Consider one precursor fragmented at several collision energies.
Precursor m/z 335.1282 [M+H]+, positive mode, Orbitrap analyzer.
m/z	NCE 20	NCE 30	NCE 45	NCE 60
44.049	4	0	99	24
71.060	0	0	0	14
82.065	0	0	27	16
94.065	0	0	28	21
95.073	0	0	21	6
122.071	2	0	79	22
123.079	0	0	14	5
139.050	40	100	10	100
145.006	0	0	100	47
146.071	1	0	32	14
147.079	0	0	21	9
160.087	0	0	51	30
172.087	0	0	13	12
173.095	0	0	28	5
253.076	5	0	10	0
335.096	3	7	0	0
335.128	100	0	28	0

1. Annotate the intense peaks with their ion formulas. 253.076 C10H13N4O2S+; 173.095 C10H11N3+; 172.087 C10H10N3+; 160.087 C9H10N3+; 147.079 C8H9N3+; 146.071 C8H8N3+; 145.006 C4H5N2O2S+; 123.079 C6H9N3+
2. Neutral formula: C14H18N6O2S
3. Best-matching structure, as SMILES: Cn1cc(S(=O)(=O)N2CC3CN(c4cnccn4)CC3C2)cn1
